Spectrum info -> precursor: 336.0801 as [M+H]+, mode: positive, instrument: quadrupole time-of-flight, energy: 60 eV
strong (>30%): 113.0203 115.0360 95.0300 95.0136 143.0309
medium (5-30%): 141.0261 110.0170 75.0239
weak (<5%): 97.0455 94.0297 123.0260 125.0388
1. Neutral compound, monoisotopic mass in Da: 335.0718
2. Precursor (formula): C15H12F2N3O4+
3. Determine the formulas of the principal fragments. 143.0309 C7H5F2O+; 115.0360 C6H5F2+; 113.0203 C6H3F2+
4. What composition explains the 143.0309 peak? C7H5F2O+
5. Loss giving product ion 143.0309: C8H7N3O3
6. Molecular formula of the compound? C15H11F2N3O4
7. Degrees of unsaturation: 11
8. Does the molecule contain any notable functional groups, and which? amide; benzene ring; furan; aryl fluoride
9. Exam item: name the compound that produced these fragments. 2-(2,4-difluorophenoxy)-N-{[5-(furan-2-yl)-1,2,4-oxadiazol-3-yl]methyl}acetamide
10. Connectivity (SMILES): O=C(COc1ccc(F)cc1F)NCc1noc(-c2ccco2)n1
